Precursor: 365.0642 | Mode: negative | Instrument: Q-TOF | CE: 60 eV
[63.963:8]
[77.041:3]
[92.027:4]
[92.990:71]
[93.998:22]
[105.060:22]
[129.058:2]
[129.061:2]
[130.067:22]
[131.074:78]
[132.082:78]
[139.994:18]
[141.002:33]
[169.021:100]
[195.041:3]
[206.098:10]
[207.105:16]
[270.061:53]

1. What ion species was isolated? [M-H]-
2. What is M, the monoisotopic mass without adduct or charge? 366.0708
3. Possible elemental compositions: C16H18N2O4S2 (+1.9 ppm), C9H12F6N6OS (+4.7 ppm), C18H16F2O4S (-6.2 ppm), C13H20ClN2O6P (-8.9 ppm); 163 CHNOPSFCl formulas within 10 ppm
4. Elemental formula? C16H18N2O4S2
5. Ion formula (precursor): C16H17N2O4S2-
6. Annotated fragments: 270.061 C15H12NO2S-; 169.021 C7H7NO2S-; 132.082 C9H10N-; 131.074 C9H9N-; 92.990 CH3NO2S-
7. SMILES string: c1(NS(=O)(=O)c2cccc(S(=O)(=O)NC)c2)ccc2c(c1)CCC2
8. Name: N1-(2,3-dihydro-1H-inden-5-yl)-N3-methylbenzene-1,3-disulfonamide
